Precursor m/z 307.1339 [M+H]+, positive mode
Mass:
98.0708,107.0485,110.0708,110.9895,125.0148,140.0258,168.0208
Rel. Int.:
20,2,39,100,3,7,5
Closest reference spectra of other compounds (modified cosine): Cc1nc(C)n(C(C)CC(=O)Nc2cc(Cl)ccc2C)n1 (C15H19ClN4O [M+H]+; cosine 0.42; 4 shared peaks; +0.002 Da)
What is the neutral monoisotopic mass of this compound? 306.1263
Possible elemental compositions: C17H19FO4 (-0.4 ppm), C13H18N6OS (+1.1 ppm), C20H18O3 (+3.4 ppm), C12H22F4O2S (-3.4 ppm); 22 CHNOPSFCl formulas within 5 ppm
Which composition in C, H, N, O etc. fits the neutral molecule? C13H18N6OS
Which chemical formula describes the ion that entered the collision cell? C13H19N6OS+
Interpreted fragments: 110.9895 C5H3OS+
Which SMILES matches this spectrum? CN(C)c1nc(CNC(=O)c2ccsc2)nc(N(C)C)n1
Instrument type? Orbitrap ID-X
Energy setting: 60% (normalized)
